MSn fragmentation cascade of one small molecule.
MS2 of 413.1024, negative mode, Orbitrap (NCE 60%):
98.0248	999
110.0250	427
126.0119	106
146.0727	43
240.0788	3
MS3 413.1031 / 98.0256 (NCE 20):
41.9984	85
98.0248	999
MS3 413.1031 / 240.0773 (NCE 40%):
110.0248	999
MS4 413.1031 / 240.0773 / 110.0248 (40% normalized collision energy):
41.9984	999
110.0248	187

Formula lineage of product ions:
C20H18ClN4O4-, minus C16H14ClN3O2 gives C4H4NO2-
C20H18ClN4O4-, minus C7H8ClNO2 gives C13H10N3O2-, minus C8H6N2 gives C5H4NO2-
Adduct	[M+HCOO]-
Formula	C19H17ClN4O2
Smiles	O=C(NCc1nc2ccccc2[nH]1)C1CC(=O)N(c2ccc(Cl)cc2)C1
